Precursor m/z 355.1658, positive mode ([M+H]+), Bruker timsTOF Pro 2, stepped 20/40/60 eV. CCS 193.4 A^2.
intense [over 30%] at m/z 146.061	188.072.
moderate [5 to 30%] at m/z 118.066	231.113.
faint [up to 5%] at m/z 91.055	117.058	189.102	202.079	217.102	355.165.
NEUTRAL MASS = 354.1580
PRECURSOR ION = C20H23N2O4+
FRAGMENTS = 188.072 C11H10NO2+, 146.061 C9H8NO+, 118.066 C8H8N+
DIAGNOSTIC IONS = 91.055 = benzyl/tropylium
FORMULA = C20H22N2O4
RDBE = 11
GROUPS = amide; methoxy; benzene ring
NAME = 1-acetyl-N-[2-(4-methoxyphenoxy)ethyl]-2,3-dihydro-1H-indole-5-carboxamide
SMILES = COc1ccc(OCCNC(=O)c2ccc3c(c2)CCN3C(C)=O)cc1
